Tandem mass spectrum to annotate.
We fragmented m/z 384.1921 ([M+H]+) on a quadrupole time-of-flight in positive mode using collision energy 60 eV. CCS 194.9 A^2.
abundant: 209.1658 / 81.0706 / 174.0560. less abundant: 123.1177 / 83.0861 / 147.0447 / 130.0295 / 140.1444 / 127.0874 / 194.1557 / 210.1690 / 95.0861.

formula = C21H25N3O4
groups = imide, urea, benzene ring
name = 3-[2-(1,3-dioxo-2,3-dihydro-1H-isoindol-2-yl)ethyl]-7,7,9-trimethyl-1,3-diazaspiro[4.5]decane-2,4-dione
smiles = CC1CC(C)(C)CC2(C1)NC(=O)N(CCN1C(=O)c3ccccc3C1=O)C2=O
